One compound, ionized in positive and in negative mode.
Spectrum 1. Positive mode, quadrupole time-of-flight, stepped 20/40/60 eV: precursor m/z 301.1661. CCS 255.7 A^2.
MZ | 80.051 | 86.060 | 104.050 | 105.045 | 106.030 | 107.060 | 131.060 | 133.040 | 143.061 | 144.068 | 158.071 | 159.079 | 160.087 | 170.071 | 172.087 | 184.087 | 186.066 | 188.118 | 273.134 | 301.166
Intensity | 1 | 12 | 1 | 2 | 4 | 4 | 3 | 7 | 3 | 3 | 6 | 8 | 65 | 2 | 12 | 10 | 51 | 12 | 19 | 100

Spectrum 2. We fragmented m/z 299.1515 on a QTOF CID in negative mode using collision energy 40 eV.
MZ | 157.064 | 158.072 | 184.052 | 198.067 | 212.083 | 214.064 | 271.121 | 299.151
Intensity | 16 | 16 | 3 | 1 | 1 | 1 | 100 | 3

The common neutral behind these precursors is 300.1588 from 301.1661 as [M+H]+; 300.1588 from 299.1515 as [M-H]-.
Question: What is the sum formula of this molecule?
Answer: C16H20N4O2
Question: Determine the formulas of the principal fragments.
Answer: from the [M+H]+ precursor, 273.134 C14H17N4O2+; 188.118 C11H14N3+; 186.066 C10H8N3O+; 160.087 C9H10N3+; 86.060 C4H8NO+
Question: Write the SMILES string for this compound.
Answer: c1(C2CCC2)nc2cc(NC(=O)C3CNCCO3)ccc2[nH]1
